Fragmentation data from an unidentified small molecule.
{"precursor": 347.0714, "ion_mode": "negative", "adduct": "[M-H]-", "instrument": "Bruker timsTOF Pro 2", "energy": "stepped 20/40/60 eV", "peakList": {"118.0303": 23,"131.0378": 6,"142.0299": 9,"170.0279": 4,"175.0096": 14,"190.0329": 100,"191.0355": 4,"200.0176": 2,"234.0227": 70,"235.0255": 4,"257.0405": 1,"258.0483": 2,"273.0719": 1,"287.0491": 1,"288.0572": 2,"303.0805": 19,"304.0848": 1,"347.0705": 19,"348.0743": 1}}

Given [M-H]-, one obtains M = 347.0714 + 1.0073 = 348.0787 Da.
Accurate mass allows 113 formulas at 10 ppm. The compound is C16H16N2O5S (+2.0 ppm, 10 rings plus double bonds).
Main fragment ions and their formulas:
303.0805 C15H15N2O3S-, loss of carbon dioxide (CO2)
190.0329 C10H8NOS-, loss of C6H7NO4
175.0096 C9H5NOS-, loss of C7H10NO4
Bond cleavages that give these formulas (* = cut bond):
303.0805 *C1COCCN1C(=O)c1csc(-c2ccc(OC)cc2)n1
190.0329 *c1csc(-c2ccc(OC)cc2)n1
175.0096 *Oc1ccc(-c2nc(*)cs2)cc1
Everything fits COc1ccc(-c2nc(C(=O)N3CCOCC3C(=O)O)cs2)cc1, a C16H16N2O5S molecule.
